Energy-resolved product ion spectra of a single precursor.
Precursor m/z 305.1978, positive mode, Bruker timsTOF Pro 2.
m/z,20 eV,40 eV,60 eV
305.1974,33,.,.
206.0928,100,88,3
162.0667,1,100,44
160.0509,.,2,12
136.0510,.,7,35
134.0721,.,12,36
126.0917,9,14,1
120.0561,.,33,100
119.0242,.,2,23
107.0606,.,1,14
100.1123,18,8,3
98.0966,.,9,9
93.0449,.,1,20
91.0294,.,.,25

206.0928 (C10H12N3O2+) rules the low-energy spectrum, and 120.0561 (C6H6N3+) rules the high-energy one.
1. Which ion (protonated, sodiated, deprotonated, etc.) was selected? [M+H]+
2. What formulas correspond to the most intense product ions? 206.0928 C10H12N3O2+, 162.0667 C8H8N3O+, 160.0509 C8H6N3O+, 136.0510 C6H6N3O+, 134.0721 C7H8N3+, 126.0917 C7H12NO+, 120.0561 C6H6N3+, 119.0242 C6H3N2O+
3. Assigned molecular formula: C16H24N4O2
4. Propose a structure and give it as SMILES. O=C(Nc1cccnc1N1CCOCC1)N1CCCCCC1
